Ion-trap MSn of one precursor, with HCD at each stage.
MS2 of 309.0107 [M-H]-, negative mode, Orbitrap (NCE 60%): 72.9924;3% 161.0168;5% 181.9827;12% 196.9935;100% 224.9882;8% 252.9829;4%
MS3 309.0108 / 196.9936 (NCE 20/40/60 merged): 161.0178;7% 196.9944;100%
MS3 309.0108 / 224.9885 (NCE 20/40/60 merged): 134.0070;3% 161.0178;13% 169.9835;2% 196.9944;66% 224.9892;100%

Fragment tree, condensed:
C13H10ClN2O3S-, minus C5H4O3 gives C8H6ClN2S-
C13H10ClN2O3S-, minus C4H4O2 gives C9H6ClN2OS-
{"formula": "C13H11ClN2O3S", "smiles": "Cc1ccc(Cl)c2sc(NC(=O)C3=COCCO3)nc12"}
